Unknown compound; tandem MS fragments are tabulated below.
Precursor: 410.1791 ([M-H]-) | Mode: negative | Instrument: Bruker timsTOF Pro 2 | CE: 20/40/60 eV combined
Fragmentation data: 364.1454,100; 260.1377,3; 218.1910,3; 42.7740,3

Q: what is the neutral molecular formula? C24H26FNO4
Present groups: amide, methoxy, benzene ring, aryl fluoride
Top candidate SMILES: COc1ccc2c(c1)C1(CCO2)CC1C(=O)NC1(c2cccc(F)c2)CCOCC1
